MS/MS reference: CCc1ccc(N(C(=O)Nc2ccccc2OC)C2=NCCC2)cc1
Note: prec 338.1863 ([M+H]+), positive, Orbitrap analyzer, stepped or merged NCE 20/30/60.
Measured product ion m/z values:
#Ion m/z	INTENSITY
338.1860	27
189.1384	100
174.1150	7
172.1120	9
144.0806	2
143.0728	2
68.0493	5
